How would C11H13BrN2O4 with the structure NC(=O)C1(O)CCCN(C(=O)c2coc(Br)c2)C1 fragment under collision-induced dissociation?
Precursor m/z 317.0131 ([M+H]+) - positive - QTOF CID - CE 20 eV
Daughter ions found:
mz        I
-------------------
84.0812   50
110.0600  29
127.0871  218
172.9237  299
271.9919  1000
299.0018  45
317.0134  574
